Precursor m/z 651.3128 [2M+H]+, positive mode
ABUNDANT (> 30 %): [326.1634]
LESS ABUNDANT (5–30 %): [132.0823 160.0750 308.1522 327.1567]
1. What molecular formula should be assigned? C17H19N5O2
2. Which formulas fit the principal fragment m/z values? 308.1522 C17H18N5O+; 160.0750 C10H10NO+; 132.0823 C9H10N+
3. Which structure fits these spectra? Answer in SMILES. CNc1nc(C)cc(C(=O)NC2CCN(c3ccccc3)C2=O)n1
4. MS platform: Bruker timsTOF Pro 2
5. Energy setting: 40 eV
6. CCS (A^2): 243.2
